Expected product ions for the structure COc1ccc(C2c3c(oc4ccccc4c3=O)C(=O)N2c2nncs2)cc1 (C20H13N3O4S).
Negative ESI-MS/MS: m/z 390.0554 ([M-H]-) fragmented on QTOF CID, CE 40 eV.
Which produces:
- w (≤ 5 %): 211.051	290.045 [C17H8NO4-]
- m (5–30 %): 291.036	316.050	318.024	375.031 [C19H9N3O4S-]
- s (> 30 %): 319.031
Ion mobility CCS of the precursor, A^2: 191.9
